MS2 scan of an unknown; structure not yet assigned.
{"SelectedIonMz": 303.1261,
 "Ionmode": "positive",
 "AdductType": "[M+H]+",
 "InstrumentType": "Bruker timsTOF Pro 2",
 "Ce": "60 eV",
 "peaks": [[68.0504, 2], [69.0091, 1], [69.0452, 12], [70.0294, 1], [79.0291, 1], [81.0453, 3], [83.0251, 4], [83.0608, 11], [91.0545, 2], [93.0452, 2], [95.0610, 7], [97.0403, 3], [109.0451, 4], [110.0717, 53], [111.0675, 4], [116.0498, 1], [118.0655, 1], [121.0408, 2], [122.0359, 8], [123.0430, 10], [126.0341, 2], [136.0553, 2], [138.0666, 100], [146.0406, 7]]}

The [M+H]+ assignment implies a neutral mass of 303.1261 - 1.0073 = 302.1188 Da.
Formula: C15H15FN4O2, +3.0 ppm, RDBE 10 (one of 43 candidates at 10 ppm).
Working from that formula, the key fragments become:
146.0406 C9H5FN+, loss of C6H11N3O2
138.0666 C6H8N3O+, loss of C9H8FNO
110.0717 C5H8N3+, loss of C10H8FNO2
83.0608 C4H7N2+, loss of C11H9FN2O2
69.0452 C3H5N2+, loss of C12H11FN2O2
Conclusion: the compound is Cc1cc(NC(=O)C(=O)N2CCc3cccc(F)c32)nn1C, formula C15H15FN4O2.
